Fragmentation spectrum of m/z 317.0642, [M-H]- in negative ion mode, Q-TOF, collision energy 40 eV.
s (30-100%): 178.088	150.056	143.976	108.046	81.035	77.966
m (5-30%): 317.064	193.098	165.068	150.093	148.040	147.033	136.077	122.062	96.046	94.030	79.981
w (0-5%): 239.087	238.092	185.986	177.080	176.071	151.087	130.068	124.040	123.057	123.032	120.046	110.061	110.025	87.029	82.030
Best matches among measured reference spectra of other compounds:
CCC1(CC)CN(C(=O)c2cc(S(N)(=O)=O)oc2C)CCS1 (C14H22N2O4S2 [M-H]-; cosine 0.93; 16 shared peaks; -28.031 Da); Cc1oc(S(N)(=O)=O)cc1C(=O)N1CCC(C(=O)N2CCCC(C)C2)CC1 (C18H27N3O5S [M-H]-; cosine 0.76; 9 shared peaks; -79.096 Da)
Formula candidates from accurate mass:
C11H18Cl2F2N2O2 (+0.4 ppm), C12H15F5O2S (+0.6 ppm), C12H18N2O4S2 (+2.1 ppm), C11H14F4O6 (-3.7 ppm), C20H11FO3 (+7.1 ppm); 80 CHNOPSFCl formulas within 10 ppm
Best-fit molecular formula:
C12H18N2O4S2
Top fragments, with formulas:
178.088 C10H12NO2-, 150.056 C8H8NO2-, 77.966 NO2S-
What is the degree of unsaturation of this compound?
5
Structure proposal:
CCC1CN(C(=O)c2cc(S(N)(=O)=O)oc2C)CCS1
